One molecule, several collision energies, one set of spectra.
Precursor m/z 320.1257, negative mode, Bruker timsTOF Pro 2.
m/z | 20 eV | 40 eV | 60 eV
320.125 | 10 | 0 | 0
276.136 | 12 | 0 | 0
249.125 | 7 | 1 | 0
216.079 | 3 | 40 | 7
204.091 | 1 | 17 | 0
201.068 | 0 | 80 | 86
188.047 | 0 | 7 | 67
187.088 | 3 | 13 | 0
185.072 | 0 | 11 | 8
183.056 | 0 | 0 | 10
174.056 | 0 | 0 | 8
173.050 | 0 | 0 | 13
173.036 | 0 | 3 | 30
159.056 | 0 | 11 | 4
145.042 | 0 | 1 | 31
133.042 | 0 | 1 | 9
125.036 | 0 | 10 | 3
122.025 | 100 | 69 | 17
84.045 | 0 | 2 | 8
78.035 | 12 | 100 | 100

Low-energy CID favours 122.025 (C6H4NO2-), whereas high-energy CID favours 78.035 (C5H4N-).
- Which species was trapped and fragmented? [M-H]-
- What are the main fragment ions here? 276.136 C14H18N3O3-, 216.079 C11H10N3O2-, 204.091 C11H12N2O2-, 201.068 C11H9N2O2-, 188.047 C9H6N3O2-, 187.088 C11H11N2O-, 185.072 C11H9N2O-, 183.056 C11H7N2O-
- Neutral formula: C15H19N3O5
- Inferred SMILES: C(OC)C1(C(=O)NC)CCCN1C(=O)c1ccc(C(=O)O)nc1
